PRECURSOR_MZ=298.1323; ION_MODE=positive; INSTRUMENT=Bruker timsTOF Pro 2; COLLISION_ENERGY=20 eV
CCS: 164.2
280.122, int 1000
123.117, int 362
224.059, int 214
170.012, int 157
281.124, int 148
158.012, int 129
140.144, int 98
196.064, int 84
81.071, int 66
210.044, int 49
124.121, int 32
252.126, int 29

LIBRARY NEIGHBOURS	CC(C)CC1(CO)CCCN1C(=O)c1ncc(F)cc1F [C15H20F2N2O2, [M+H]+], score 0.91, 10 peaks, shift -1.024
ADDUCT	[M+H]+
FORMULA	C14H20ClN3O2
SMILES	CC(C)CC1(CO)CCCN1C(=O)c1ncncc1Cl
